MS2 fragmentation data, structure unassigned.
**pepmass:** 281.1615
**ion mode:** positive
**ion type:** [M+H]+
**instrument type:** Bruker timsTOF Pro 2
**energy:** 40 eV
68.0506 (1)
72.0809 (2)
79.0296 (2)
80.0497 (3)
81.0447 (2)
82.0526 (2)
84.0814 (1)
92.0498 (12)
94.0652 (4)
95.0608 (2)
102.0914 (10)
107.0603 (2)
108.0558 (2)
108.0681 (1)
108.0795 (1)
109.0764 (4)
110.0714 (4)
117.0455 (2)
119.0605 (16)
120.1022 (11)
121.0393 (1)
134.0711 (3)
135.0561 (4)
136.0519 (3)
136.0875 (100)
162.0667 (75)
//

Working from [M+H]+: M = 281.1615 - 1.0073 = 280.1542 Da.
My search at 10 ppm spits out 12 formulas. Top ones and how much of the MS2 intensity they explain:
C13H20N4O3 +2.4 ppm, 100%
C11H25N2O4P -3.5 ppm, 81%
C11H17FN8 -6.4 ppm, 93%
The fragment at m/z 120.1022 argues against C11H17FN8, since only C13H20N4O3 gives a fit, namely C5H14NO2+.
Final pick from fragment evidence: C13H20N4O3, at +2.4 ppm, RDBE 6.
Here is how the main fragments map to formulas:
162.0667 C8H8N3O+, loss of C5H13NO2
136.0875 C7H10N3+, loss of C6H11NO3
120.1022 C5H14NO2+, loss of C8H7N3O
119.0605 C7H7N2+, loss of C6H14N2O3
109.0764 C6H9N2+, loss of C7H12N2O3
102.0914 C5H12NO+, loss of C8H9N3O2
92.0498 C6H6N+, loss of C7H15N3O3
Assign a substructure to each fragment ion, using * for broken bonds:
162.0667 *C(=O)Nc1ccc(C2CC2)nn1
136.0875 *Nc1ccc(C2CC2)nn1
120.1022 *NCC(C)(CO)CO
119.0605 *c1ccc(C2CC2)nn1
Pretty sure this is CC(CO)(CO)CNC(=O)Nc1ccc(C2CC2)nn1 - formula checks out as C13H20N4O3.
